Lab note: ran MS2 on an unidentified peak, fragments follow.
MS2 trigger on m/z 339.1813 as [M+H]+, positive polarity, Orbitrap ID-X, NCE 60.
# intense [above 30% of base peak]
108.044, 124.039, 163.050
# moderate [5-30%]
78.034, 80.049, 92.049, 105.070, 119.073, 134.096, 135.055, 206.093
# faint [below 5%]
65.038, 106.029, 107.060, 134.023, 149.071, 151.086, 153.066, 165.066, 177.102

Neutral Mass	338.1743
Precursor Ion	C19H23N4O2+
Fragments	163.050 C8H7N2O2+, 134.096 C9H12N+, 108.044 C6H6NO+
Formula	C19H22N4O2
Rdbe	11
Groups	amide; tertiary amine; benzene ring; pyridine; piperazine
Smiles	c1(C(=O)NC)ccc(C(=O)N2CCN(C)CC2c2ccccc2)cn1
Name	N-methyl-5-(4-methyl-2-phenylpiperazine-1-carbonyl)pyridine-2-carboxamide
